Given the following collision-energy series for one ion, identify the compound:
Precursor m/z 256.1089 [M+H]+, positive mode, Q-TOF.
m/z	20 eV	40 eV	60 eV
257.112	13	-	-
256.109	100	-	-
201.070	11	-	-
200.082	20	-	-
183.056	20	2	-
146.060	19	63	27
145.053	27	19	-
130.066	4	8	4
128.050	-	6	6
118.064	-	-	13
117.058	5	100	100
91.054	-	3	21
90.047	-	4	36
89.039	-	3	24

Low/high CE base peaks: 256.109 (C14H14N3O2+) / 117.058 (C8H7N+).
Question: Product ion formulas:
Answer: 200.082 C11H10N3O+, 146.060 C9H8NO+, 145.053 C9H7NO+, 117.058 C8H7N+
Question: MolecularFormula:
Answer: C14H13N3O2
Question: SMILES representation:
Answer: CCc1nnc(COc2cnc3ccccc3c2)o1
Question: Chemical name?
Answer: 3-[(5-ethyl-1,3,4-oxadiazol-2-yl)methoxy]quinoline
